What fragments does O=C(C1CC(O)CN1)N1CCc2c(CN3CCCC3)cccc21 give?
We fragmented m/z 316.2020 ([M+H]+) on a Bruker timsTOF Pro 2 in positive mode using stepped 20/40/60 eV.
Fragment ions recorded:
High (above 30% of base peak) at m/z 316.2031, 203.1548, 132.0814, 86.0607.
Mid (5-30%) at m/z 245.1294, 160.0768, 117.0578, 68.0502.
Low (below 5%) at m/z 199.1242, 134.0968, 130.0664, 115.0543, 105.0706.
